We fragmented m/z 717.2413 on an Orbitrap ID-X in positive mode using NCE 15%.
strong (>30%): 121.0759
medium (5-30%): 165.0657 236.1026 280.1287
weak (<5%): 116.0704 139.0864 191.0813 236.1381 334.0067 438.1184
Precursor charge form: [M]+
Best-fit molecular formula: C35H35F2N8O5S+
Compound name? Isavuconazonium
Proposed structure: OC(Cn1c[n+](C(C)OC(=O)N(C)c2ncccc2COC(=O)CNC)cn1)(c1cc(F)ccc1F)C(C)c1nc(-c2ccc(C#N)cc2)cs1
